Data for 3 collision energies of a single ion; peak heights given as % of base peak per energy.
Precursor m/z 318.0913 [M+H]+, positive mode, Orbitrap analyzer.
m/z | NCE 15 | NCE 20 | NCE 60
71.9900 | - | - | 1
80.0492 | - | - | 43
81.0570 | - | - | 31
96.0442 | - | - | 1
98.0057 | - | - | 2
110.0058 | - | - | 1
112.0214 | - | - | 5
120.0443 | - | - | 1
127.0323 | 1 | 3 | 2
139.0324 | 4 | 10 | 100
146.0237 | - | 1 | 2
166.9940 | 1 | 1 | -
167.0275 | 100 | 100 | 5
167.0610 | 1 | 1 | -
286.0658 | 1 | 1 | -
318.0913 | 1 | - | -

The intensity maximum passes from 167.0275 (C7H7N2OS+) at low energy to 139.0324 (C6H7N2S+) at high energy.
Give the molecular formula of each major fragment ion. 167.0275 C7H7N2OS+, 139.0324 C6H7N2S+
Which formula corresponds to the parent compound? C15H15N3O3S
Q: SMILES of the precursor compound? COC(=O)c1ccccc1NC(=O)CSc1nccc(C)n1
